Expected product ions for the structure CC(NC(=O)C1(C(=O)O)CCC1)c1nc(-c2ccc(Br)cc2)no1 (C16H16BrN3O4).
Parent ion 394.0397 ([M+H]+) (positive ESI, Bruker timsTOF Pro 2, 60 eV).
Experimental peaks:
>30%: 70.029 81.034 99.044 124.077 154.950 222.951. 5-30%: 70.065 96.081 181.961 186.067 196.955 196.972 198.970.
CCS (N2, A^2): 183.7
